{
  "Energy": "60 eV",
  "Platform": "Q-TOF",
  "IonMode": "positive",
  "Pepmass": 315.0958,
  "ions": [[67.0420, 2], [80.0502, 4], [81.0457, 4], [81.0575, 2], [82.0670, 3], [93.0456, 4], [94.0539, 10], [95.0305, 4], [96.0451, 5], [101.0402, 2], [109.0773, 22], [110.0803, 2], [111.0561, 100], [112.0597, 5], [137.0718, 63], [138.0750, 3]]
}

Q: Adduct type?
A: [M+H]+
Q: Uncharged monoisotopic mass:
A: 314.0878
Q: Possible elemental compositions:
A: C14H13F3N2O3 (+2.2 ppm), C13H18ClF3O3 (-3.6 ppm), C10H17F6O2P (+4.7 ppm), C10H20FN2O4PS (+6.3 ppm), C14H16ClF5 (+7.8 ppm); 64 CHNOPSFCl formulas within 10 ppm
Q: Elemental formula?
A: C14H13F3N2O3
Q: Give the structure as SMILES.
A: Cc1cnn(CCOc2ccc(OC(F)(F)F)cc2)c(=O)c1
